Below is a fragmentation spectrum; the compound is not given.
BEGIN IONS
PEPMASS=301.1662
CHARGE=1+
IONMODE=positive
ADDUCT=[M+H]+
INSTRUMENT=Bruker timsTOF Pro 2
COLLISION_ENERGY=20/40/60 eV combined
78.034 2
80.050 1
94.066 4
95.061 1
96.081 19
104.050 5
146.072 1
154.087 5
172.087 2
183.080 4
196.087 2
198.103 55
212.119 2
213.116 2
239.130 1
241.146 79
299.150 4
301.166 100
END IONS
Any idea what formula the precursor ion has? C16H21N4O2+. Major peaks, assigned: 241.146 C14H17N4+; 198.103 C12H12N3+; 154.087 C8H12NO2+; 104.050 C7H6N+; 96.081 C6H10N+; 94.066 C6H8N+. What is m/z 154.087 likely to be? C8H12NO2+. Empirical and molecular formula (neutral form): C16H20N4O2. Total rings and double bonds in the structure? 9. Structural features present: carboxylic acid, tertiary amine, benzene ring, piperidine. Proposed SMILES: O=C(O)CCN1CCC(c2nc(-c3ccccc3)n[nH]2)CC1.
